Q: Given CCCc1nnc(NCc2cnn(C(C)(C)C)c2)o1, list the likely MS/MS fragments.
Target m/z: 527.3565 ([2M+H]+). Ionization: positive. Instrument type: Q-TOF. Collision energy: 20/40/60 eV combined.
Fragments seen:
'81.0455' '0.448'
'128.0817' '0.053'
'137.1076' '0.625'
'208.1185' '0.059'
'264.1827' '1.000'
Collision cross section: 241.0
